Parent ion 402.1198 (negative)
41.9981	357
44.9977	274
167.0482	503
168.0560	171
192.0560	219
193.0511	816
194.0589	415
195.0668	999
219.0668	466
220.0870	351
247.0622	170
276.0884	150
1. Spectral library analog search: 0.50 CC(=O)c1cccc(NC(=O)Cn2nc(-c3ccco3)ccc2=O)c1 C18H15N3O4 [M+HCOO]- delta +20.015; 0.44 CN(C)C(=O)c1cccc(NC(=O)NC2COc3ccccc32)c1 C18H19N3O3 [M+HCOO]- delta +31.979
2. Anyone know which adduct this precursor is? [M+HCOO]-
3. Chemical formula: C20H15N5O2
4. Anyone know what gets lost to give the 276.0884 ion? C6H6O3
5. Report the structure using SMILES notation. C#CCNC(=O)c1cc(-c2cccnc2)nc2c1cnn2Cc1ccco1
6. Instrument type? Orbitrap ID-X
7. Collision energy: NCE 60%
